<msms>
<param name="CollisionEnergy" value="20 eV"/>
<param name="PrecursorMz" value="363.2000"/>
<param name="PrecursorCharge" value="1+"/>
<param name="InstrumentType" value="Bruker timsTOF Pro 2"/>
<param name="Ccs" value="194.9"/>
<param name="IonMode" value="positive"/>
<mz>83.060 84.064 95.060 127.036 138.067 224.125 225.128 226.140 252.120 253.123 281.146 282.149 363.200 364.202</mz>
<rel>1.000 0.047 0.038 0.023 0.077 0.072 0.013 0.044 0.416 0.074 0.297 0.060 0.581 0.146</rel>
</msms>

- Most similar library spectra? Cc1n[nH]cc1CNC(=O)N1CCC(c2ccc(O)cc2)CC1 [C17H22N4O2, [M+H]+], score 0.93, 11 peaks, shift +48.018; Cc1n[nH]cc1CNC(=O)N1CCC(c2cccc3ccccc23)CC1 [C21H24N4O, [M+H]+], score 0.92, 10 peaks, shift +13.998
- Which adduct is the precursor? [M+H]+
- Which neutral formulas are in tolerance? C16H25F3N4O2 (-0.7 ppm), C19H24F2N4O (+2.5 ppm), C9H25F3N10S (-2.5 ppm); 47 CHNOPSFCl formulas within 10 ppm
- Which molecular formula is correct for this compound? C19H24F2N4O
- Functional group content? urea; benzene ring; piperidine; pyrazole; aryl fluoride
- Output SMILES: Cn1cc(CNC(=O)N2CCC(CCc3ccc(F)cc3F)CC2)cn1
